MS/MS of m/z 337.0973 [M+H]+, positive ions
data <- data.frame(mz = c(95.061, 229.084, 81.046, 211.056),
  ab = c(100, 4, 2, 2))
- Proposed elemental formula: C14H16N4O4S
- Annotated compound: N,N-dimethyl-3-[(1-methyl-1H-imidazol-2-yl)methyl]-2-oxo-2,3-dihydro-1,3-benzoxazole-6-sulfonamide
- Which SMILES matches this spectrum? CN(C)S(=O)(=O)c1ccc2c(c1)oc(=O)n2Cc1nccn1C
- Instrument: Bruker timsTOF Pro 2
- Collision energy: 40 eV
- Collision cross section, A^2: 181.5
